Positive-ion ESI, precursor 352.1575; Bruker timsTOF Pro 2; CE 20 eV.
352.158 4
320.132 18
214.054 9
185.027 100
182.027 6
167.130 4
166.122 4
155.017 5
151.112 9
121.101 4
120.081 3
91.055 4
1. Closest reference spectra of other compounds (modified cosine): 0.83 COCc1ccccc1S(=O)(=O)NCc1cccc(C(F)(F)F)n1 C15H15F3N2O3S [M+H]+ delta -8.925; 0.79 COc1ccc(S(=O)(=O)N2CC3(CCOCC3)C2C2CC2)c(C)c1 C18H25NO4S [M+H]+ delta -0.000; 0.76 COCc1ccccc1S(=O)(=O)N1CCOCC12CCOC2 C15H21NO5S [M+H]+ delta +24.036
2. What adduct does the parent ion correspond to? [M+H]+
3. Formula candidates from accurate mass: C18H25NO4S (-0.6 ppm), C13H26ClN5O2S (+1.9 ppm), C12H25ClF3N3O3 (-9.8 ppm); 54 CHNOPSFCl formulas within 10 ppm
4. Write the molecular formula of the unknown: C18H25NO4S
5. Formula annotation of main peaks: 320.132 C17H22NO3S+; 214.054 C9H12NO3S+; 185.027 C8H9O3S+; 182.027 C8H8NO2S+; 166.122 C10H16NO+; 155.017 C7H7O2S+; 151.112 C10H15O+; 121.101 C9H13+
6. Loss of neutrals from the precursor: CH4O (methanol) to 320.132
7. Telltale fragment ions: 91.055 = benzyl/tropylium
8. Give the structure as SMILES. COCc1ccccc1S(=O)(=O)N1CC2(CCOCC2)C1C1CC1
